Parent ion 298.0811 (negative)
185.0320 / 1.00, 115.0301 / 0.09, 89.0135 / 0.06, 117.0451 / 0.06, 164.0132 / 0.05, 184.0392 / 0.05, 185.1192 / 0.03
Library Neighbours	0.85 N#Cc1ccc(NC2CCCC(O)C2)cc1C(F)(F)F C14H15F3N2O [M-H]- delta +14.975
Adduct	[M-H]-
Formula	C13H12F3N3O2
Fragments	185.0320 C8H4F3N2-, 184.0392 C11H6NO2-, 117.0451 C7H5N2-, 115.0301 C7H3N2-
Groups	amide, aniline nitrogen, nitrile, benzene ring, morpholine, trifluoromethyl
Smiles	N#Cc1ccc(N2CCOC(C(N)=O)C2)cc1C(F)(F)F
Instrument	Bruker timsTOF Pro 2
Collision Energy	60 eV
Ccs	161.1
